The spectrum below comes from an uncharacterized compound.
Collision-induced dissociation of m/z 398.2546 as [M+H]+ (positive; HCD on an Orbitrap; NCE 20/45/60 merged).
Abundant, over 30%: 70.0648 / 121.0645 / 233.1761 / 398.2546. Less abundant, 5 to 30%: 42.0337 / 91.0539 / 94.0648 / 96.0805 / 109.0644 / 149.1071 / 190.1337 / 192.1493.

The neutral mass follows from [M+H]+ as 398.2546 - 1.0073 = 397.2473 Da.
At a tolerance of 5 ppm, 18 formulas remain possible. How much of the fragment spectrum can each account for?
C22H39NOS2 0.0 ppm, 72%
C17H32ClN9 +1.0 ppm, 84%
C22H31N5O2 -1.1 ppm, 100%
C21H35NO6 +2.2 ppm, 72%
C19H32FN5O3 -4.0 ppm, 100%
Fragment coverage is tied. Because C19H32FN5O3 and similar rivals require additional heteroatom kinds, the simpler C22H31N5O2 is chosen (-1.1 ppm; RDBE 10).
Can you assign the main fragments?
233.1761 C13H21N4+, loss of C9H11NO2
192.1493 C11H18N3+, loss of C11H14N2O2
190.1337 C11H16N3+, loss of C11H16N2O2
149.1071 C9H13N2+, loss of C13H19N3O2
121.0645 C8H9O+, loss of C14H23N5O
96.0805 C6H10N+, loss of C16H22N4O2
94.0648 C6H8N+, loss of C16H24N4O2
91.0539 C7H7+, loss of C15H25N5O2; benzyl/tropylium
70.0648 C4H8N+, loss of C18H24N4O2
Rough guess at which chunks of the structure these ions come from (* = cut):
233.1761 *CN1CCC(c2nc(C)n3c2CNCC3)CC1
121.0645 *Cc1ccccc1OC
96.0805 *CN1CCC(*)CC1
94.0648 *CN1CCC(*)CC1
With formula C22H31N5O2, the structure that explains the spectrum is COc1ccccc1CNC(=O)CN1CCC(c2nc(C)n3c2CNCC3)CC1.
